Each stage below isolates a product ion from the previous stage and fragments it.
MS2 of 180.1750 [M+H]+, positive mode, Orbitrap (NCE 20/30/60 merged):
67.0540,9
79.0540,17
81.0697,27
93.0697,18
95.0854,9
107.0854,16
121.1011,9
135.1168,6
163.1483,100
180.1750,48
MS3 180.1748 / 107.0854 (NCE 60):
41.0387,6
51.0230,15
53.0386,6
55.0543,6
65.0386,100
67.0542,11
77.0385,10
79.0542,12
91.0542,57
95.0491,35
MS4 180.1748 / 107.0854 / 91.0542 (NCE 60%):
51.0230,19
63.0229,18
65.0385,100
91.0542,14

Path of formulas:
C12H22N+, minus C4H11N gives C8H11+, minus CH4 gives C7H7+
Question: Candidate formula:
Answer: C12H21N
Question: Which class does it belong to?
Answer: Organic nitrogen compounds > Organonitrogen compounds > Amines
Question: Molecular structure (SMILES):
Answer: CC(N)C12CC3CC(CC(C3)C1)C2
Question: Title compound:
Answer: rimantadine
